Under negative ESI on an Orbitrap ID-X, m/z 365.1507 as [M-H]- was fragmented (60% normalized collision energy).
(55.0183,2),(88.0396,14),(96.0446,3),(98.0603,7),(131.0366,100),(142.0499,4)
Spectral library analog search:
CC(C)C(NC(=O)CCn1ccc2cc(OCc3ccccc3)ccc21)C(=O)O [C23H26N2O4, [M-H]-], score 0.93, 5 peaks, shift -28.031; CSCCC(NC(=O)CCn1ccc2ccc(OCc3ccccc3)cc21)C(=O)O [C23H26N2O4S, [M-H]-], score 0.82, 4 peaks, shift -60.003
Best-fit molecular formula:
C21H22N2O4
Assigned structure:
CC(NC(=O)CCn1ccc2ccc(OCc3ccccc3)cc21)C(=O)O
